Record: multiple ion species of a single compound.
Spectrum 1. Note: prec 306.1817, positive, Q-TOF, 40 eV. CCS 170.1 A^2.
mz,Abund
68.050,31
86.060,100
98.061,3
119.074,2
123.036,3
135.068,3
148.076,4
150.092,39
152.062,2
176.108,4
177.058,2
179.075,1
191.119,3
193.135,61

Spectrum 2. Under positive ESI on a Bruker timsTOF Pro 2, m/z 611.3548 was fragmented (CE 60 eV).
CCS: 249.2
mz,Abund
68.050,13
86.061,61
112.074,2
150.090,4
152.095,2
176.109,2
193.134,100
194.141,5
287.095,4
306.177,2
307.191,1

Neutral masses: 305.1744 from 306.1817 as [M+H]+; 305.1738 from 611.3548 as [2M+H]+.
Question: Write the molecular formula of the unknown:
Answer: C16H23N3O3
Question: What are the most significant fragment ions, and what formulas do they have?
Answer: from the [2M+H]+ precursor, 193.134 C11H17N2O+, 150.090 C9H12NO+, 86.061 C4H8NO+, 68.050 C4H6N+
Question: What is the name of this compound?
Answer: 5-[4-(3-methoxyphenyl)piperazine-1-carbonyl]pyrrolidin-3-ol
Question: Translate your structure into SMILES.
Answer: COc1cccc(N2CCN(C(=O)C3CC(O)CN3)CC2)c1
